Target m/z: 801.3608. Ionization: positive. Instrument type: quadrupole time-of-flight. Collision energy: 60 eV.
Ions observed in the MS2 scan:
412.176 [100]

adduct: [2M+Na]+
formula: C22H23N5O2
